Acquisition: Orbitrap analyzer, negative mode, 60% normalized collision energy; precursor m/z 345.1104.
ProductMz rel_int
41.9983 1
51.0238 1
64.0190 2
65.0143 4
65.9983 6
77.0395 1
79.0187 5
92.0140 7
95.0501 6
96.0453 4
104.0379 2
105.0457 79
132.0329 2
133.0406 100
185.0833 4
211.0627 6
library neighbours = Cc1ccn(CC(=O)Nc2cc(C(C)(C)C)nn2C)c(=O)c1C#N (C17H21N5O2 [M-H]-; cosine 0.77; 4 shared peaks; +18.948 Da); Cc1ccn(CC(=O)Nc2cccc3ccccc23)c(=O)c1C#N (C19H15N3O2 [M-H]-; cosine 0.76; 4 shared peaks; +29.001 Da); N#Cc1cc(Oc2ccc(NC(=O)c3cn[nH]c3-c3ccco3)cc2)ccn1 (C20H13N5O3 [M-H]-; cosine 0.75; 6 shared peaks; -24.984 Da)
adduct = [M-H]-
candidate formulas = C18H14N6O2 (-0.4 ppm), C10H24ClN4O5P (+1.1 ppm), C15H23O7P (-1.3 ppm), C13H14F4N6O (+3.3 ppm); 42 CHNOPSFCl formulas within 5 ppm
formula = C18H14N6O2
fragments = 211.0627 C11H7N4O-, 185.0833 C10H9N4-, 133.0406 C7H5N2O-, 105.0457 C6H5N2-, 65.0143 C3HN2-
smiles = O=C(Nc1ccc(Nc2ncccn2)cc1)c1cn[nH]c1-c1ccco1
